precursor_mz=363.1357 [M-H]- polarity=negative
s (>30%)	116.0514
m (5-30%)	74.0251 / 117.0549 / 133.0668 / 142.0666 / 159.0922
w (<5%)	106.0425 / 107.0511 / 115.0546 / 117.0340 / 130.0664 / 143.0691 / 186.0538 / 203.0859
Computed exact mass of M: 364.1423. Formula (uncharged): C21H20N2O4. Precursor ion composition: C21H19N2O4-. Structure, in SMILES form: O=C(O)C(Cc1c[nH]c2ccccc12)NC(=O)C1CCOc2ccccc21. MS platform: Bruker timsTOF Pro 2. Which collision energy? 60 eV. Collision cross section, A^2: 185.8.
